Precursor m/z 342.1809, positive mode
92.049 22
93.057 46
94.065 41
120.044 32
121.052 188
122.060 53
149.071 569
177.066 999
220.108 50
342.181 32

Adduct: [M+H]+
Neutral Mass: 341.1739
Formula: C19H23N3O3
Precursor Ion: C19H24N3O3+
Groups: amide; benzene ring
Smiles: Cc1cc(C)cc(OCCNC(=O)Cn2nc(C3CC3)ccc2=O)c1
Instrument: Orbitrap ID-X
Collision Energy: NCE 15/20/60 merged
